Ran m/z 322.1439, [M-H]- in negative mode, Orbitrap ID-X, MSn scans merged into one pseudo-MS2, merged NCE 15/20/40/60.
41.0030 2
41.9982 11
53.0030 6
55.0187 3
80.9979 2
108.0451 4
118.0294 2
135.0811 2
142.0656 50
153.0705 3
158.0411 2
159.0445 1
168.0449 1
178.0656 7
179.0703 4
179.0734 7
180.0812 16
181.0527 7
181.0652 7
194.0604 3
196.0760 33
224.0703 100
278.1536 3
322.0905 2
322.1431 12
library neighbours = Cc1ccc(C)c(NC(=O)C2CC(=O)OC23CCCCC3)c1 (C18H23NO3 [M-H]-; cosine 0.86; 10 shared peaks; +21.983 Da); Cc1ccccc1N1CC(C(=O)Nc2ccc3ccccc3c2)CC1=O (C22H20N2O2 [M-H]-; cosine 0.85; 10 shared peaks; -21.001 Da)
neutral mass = 323.1521
formula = C20H21NO3
fragments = 224.0703 C14H10NO2-, 196.0760 C13H10NO-, 180.0812 C13H10N-, 142.0656 C10H8N-, 41.9982 CNO-
diagnostic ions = 41.9982 = cyanate
name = N-(1-naphthyl)-2-oxo-1-oxaspiro[4.5]decane-4-carboxamide
smiles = O=C1CC(C(=O)Nc2cccc3ccccc23)C2(CCCCC2)O1
